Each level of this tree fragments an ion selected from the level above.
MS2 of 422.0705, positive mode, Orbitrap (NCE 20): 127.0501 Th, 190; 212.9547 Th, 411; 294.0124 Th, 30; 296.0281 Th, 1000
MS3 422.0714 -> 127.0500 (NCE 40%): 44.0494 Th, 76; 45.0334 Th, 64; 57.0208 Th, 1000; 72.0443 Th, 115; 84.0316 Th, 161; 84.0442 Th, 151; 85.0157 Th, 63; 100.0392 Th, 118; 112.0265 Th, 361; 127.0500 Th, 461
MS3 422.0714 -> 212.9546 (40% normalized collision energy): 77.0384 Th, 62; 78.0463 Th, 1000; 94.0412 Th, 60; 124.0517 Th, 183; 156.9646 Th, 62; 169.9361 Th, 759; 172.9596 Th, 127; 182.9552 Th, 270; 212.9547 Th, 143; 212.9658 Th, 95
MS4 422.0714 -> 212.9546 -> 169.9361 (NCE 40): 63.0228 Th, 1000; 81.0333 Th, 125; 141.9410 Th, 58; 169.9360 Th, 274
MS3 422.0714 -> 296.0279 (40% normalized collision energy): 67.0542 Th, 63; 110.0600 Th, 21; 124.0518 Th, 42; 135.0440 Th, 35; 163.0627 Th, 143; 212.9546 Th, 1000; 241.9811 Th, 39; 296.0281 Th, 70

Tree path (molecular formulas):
C18H21BrN3O4+ -(C13H14BrNO2)-> C5H7N2O2+
C18H21BrN3O4+ -(C10H15N3O2)-> C8H6BrO2+ -(C2H3O)-> C6H3BrO+
C18H21BrN3O4+ -(C5H6N2O2)-> C13H15BrNO2+
1. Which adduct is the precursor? [M+H]+
2. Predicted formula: C18H20BrN3O4
3. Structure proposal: C1CN(C(=O)c2cc(OC)ccc2Br)CCC1Oc1ncc(OC)cn1
